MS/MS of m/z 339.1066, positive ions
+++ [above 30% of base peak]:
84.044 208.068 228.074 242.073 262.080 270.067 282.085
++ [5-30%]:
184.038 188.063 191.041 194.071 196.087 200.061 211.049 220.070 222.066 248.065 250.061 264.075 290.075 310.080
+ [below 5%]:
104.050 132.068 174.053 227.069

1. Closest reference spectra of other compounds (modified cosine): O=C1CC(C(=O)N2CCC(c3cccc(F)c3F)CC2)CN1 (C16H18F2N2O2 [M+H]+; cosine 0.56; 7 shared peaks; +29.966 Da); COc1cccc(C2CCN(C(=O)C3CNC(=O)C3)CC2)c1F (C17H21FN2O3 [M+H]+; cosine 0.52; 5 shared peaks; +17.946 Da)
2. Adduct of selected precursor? [M+H]+
3. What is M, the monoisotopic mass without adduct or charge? 338.0991
4. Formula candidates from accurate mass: C16H17F2N2O2P (-0.7 ppm), C15H13F3N4O2 (+0.8 ppm), C12H17ClF6N2 (+2.6 ppm), C12H17F3N4O2S (-9.2 ppm); 87 CHNOPSFCl formulas within 10 ppm
5. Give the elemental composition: C15H13F3N4O2
6. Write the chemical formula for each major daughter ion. 282.085 C13H11F3N3O+, 228.074 C10H9F3N3+, 84.044 C4H6NO+
7. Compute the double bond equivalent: 10
8. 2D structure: O=C1CC(C(=O)Nc2cnn(-c3ccccc3)c2C(F)(F)F)CN1
9. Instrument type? Bruker timsTOF Pro 2
10. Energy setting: 40 eV
11. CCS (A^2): 174.2
